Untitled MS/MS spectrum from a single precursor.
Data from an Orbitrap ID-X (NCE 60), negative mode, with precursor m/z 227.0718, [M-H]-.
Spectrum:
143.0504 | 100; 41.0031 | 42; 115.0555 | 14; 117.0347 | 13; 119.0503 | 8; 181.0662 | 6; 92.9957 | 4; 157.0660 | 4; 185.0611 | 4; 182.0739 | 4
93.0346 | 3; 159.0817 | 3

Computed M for [M-H]-: 227.0718 + 1.0073 = 228.0791
Within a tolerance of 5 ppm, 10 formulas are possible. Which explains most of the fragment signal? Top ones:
C6H14ClFN4O2 +0.6 ppm, 96%
C5H14FN4O3P +1.4 ppm, 98%
C7H18ClN2O2P -1.6 ppm, 90%
C14H12O3 +1.9 ppm, 98%
Tied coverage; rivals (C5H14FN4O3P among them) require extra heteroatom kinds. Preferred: C14H12O3, +1.9 ppm, RDBE 9.
Top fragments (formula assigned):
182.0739 C13H10O-, loss of CHO2
181.0662 C13H9O-, loss of CH2O2
119.0503 C8H7O-, loss of C6H4O2
117.0347 C8H5O-, loss of C6H6O2
93.0346 C6H5O-, loss of C8H6O2
Compound: resveratrol. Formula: C14H12O3. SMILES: Oc1ccc(C=Cc2cc(O)cc(O)c2)cc1.
What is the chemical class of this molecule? Phenylpropanoids and polyketides / Stilbenes
